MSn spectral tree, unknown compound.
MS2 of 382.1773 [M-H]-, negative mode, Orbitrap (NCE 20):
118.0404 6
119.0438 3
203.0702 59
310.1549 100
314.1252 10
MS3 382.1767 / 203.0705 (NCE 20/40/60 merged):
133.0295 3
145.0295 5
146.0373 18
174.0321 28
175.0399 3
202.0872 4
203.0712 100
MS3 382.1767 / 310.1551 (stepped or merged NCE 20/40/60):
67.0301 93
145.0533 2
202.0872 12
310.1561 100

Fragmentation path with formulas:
C21H24N3O4-, minus C9H13N3O gives C12H11O3-
C21H24N3O4-, minus C3H4O2 gives C18H20N3O2-
Molecular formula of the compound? C21H25N3O4. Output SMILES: CCCc1cc(=O)oc2cc(OC(C)C(=O)NCCCn3ccnc3)ccc12.
